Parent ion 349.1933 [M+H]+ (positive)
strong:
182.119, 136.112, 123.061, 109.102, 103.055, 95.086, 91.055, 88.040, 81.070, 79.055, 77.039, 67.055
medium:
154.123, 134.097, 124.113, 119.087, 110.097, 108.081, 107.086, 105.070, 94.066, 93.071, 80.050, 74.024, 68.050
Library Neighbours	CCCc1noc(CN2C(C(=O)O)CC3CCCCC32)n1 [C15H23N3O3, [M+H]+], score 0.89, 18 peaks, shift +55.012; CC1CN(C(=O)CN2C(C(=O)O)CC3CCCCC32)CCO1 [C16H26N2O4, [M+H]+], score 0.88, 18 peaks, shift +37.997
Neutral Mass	348.1849
Formula	C19H25FN2O3
Fragments	136.112 C9H14N+, 123.061 C8H8F+, 109.102 C8H13+, 81.070 C6H9+, 79.055 C6H7+
Groups	carboxylic acid; amide; tertiary amine; benzene ring; pyrrolidine; aryl fluoride
Smiles	O=C(CN1C(C(=O)O)CC2CCCCC21)NCCc1ccc(F)cc1
Instrument	Bruker timsTOF Pro 2
Collision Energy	60 eV
Ccs	178.3
